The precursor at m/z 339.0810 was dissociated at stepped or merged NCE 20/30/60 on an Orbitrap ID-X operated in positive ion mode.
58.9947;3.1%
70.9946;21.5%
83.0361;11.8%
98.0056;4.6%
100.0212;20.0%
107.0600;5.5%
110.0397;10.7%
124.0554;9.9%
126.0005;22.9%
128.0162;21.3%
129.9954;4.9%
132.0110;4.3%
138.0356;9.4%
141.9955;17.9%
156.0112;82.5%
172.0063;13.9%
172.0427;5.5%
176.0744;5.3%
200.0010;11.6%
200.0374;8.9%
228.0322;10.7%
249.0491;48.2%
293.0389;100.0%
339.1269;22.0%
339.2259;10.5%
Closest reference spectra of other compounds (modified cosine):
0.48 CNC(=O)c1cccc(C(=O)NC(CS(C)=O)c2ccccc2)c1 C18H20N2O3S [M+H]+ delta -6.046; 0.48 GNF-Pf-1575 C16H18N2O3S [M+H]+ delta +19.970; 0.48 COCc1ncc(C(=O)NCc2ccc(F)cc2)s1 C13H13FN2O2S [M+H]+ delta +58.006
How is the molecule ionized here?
[M+H]+
Neutral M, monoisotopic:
338.0737
Formula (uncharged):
C15H15FN2O4S
Ion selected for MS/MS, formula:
C15H16FN2O4S+
Fragment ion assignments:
293.0389 C13H10FN2O3S+; 249.0491 C12H10FN2OS+; 156.0112 C6H6NO2S+
Deduced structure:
CCOC(=O)C=C1SCC(=O)N1CC(=O)Nc1cccc(F)c1
